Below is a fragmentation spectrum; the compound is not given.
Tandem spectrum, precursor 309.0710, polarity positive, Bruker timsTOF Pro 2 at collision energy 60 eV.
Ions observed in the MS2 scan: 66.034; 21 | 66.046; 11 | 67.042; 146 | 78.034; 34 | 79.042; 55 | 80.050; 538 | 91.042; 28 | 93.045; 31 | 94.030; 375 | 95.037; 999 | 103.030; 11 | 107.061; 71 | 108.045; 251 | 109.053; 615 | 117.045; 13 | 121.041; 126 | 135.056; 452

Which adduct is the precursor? [M+H]+. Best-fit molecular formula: C14H13FN2O3S. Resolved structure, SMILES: Cc1ccc(F)cc1S(=O)(=O)N1CCOc2ncccc21.
